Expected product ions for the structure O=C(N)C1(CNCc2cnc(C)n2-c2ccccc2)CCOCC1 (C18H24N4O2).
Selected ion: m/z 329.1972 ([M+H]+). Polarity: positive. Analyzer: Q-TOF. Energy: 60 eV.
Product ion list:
- above 30% of base peak: 91.055, 103.055, 117.058, 118.065, 130.065, 159.092 [C10H11N2+], 171.092 [C11H11N2+]
- 5-30%: 77.039 [C6H5+]
CCS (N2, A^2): 179.6
